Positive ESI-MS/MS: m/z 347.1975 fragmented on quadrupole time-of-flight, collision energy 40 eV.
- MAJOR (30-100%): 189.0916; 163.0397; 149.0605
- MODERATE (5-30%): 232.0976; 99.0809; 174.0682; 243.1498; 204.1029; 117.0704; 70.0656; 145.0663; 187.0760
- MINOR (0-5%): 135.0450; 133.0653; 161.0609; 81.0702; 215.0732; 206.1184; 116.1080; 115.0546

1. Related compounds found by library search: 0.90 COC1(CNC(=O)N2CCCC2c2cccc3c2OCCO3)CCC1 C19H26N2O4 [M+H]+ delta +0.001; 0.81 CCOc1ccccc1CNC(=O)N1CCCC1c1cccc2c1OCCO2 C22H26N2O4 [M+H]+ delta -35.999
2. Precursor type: [M+H]+
3. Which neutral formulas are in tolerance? C19H26N2O4 (+2.8 ppm), C17H31FN2S2 (-3.0 ppm), C19H26F4O (-5.1 ppm), C13H27N6O3P (+5.8 ppm), C19H29ClF2O (+7.9 ppm); 39 CHNOPSFCl formulas within 10 ppm
4. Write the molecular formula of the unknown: C19H26N2O4
5. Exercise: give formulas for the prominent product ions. 243.1498 C15H19N2O+, 232.0976 C13H14NO3+, 204.1029 C12H14NO2+, 189.0916 C12H13O2+, 174.0682 C11H10O2+, 149.0605 C9H9O2+, 117.0704 C9H9+, 99.0809 C6H11O+
6. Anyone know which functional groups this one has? urea, benzene ring, pyrrolidine
7. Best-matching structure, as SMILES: N1(C(=O)NCC2CCOCC2)CCCC1c1cccc2c1OCCO2
